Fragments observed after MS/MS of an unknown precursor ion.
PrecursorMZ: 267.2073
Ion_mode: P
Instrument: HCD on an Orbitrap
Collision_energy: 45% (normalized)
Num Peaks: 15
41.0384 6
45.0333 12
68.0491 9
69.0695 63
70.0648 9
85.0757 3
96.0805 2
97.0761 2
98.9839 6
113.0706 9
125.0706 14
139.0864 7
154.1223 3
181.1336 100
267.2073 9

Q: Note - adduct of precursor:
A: [M+H]+
Q: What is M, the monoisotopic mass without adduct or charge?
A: 266.1994
Q: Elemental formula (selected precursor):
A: C15H27N2O2+
Q: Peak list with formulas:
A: 181.1336 C10H17N2O+; 125.0706 C6H9N2O+; 69.0695 C5H9+
Q: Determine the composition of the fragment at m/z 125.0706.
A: C6H9N2O+
Q: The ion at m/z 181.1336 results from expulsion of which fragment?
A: C5H10O
Q: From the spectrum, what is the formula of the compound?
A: C15H26N2O2
Q: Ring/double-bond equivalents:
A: 4
Q: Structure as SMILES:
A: CC(C)C1COC(C(C)(C)C2=NC(C(C)C)CO2)=N1
